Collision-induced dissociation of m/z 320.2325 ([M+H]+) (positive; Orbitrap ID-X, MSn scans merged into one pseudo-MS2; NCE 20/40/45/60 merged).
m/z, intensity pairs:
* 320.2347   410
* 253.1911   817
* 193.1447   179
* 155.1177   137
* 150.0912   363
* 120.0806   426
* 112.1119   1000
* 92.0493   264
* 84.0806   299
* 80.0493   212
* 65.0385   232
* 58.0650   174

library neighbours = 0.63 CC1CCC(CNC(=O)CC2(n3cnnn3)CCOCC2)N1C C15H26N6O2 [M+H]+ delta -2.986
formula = C18H29N3O2
smiles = CCN1CCCC1CNC(=O)CC1(n2cccc2)CCOCC1
